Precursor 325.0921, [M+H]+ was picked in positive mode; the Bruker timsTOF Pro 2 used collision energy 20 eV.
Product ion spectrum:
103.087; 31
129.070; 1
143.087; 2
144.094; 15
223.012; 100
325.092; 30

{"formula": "C15H21BrN2O", "smiles": "CN(C)CC(=O)NC1CCCCc2cc(Br)ccc21", "name": "N-{2-bromo-6,7,8,9-tetrahydro-5H-benzo[7]annulen-5-yl}-2-(dimethylamino)acetamide"}
